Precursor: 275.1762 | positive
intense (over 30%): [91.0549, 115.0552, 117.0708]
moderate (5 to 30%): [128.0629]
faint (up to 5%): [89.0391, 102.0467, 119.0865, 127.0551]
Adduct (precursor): [M+H]+. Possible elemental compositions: C13H23FN2O3 (-1.3 ppm), C16H22N2O2 (+2.9 ppm), C13H26N2O2S (-9.4 ppm); 9 CHNOPSFCl formulas within 10 ppm. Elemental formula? C16H22N2O2. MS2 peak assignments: 128.0629 C10H8+; 117.0708 C9H9+; 115.0552 C9H7+; 91.0549 C7H7+. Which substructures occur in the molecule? urea, benzene ring. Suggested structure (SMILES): CC1CN(C(=O)NCc2cccc3c2CCOC3)C1C. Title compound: N-[(3,4-dihydro-1H-2-benzopyran-5-yl)methyl]-2,3-dimethylazetidine-1-carboxamide. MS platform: Bruker timsTOF Pro 2. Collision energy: 60 eV. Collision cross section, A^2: 166.5.
